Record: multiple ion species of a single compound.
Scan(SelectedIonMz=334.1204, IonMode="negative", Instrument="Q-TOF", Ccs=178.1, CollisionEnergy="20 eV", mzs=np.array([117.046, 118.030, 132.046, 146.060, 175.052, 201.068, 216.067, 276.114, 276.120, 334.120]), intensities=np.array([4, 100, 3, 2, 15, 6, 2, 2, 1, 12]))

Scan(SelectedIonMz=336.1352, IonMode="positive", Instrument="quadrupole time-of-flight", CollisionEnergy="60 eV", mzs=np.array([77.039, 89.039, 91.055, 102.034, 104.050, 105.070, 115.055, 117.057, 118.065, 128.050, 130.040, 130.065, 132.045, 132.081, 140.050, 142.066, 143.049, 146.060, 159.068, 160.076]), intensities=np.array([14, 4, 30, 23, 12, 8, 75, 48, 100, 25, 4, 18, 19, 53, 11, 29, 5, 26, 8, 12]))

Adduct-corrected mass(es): 335.1277 from 334.1204 as [M-H]-; 335.1279 from 336.1352 as [M+H]+.
1. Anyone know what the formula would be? C19H17N3O3
2. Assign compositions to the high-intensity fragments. from the [M-H]- precursor, 201.068 C11H9N2O2-, 175.052 C9H7N2O2-, 118.030 C7H4NO-
3. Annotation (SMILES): N#Cc1ccccc1OCC(=O)NCC1CC(=O)Nc2ccccc21
